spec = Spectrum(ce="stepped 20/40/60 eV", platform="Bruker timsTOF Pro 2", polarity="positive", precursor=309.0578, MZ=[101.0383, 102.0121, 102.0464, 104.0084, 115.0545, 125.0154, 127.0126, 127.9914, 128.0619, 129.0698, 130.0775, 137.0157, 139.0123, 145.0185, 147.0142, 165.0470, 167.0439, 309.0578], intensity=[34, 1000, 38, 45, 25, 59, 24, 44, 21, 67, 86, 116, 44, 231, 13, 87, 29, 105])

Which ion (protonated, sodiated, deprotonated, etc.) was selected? [M+H]+
What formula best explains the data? C13H13ClN4OS
Structure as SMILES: O=C(Nc1cnns1)NC1(c2ccc(Cl)cc2)CCC1
Library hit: 3-[1-(4-chlorophenyl)cyclobutyl]-1-(1,2,3-thiadiazol-5-yl)urea
